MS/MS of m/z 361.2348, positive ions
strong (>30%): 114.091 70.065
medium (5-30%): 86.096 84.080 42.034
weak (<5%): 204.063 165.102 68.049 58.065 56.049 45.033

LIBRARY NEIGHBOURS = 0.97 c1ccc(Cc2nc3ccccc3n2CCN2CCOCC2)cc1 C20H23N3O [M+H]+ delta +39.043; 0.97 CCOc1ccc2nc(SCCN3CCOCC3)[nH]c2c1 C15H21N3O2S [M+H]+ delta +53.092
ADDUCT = [M+H]+
CANDIDATE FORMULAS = C18H28N6O2 (+0.4 ppm), C13H31F3N6S (-2.2 ppm), C17H32F4O3 (-3.4 ppm); 15 CHNOPSFCl formulas within 5 ppm
FORMULA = C18H28N6O2
SMILES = Cn1cc(C(=O)Nc2cnn(CCN3CCOCC3)c2)c(C(C)(C)C)n1
INSTRUMENT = Orbitrap ID-X
COLLISION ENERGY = 60% (normalized)
